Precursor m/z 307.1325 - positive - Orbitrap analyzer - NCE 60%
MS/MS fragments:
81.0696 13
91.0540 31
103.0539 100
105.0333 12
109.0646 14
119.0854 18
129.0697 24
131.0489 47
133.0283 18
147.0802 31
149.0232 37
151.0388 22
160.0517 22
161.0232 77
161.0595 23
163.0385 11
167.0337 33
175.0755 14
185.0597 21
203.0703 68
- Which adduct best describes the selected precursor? [M+H]+
- Mass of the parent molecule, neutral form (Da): 306.1256
- What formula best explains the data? C20H18O3
- What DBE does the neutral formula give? 12
- Metabolite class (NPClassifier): Shikimates and Phenylpropanoids > Flavonoids
- Substructure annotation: ketone; phenol; benzene ring
- What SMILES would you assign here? CC1(C)C=Cc2c(ccc(C(=O)C=Cc3ccccc3)c2O)O1
- Name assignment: lonchocarpin
